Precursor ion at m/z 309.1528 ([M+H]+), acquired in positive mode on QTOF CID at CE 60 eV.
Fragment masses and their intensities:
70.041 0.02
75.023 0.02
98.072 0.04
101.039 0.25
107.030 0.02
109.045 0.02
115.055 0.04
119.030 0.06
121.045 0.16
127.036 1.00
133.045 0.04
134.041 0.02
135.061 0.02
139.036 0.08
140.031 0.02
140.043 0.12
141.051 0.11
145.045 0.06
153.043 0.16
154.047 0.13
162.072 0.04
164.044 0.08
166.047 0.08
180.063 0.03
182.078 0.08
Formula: C15H18F2N4O. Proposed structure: CCn1nncc1CN1CCOC(c2ccc(F)cc2F)C1.
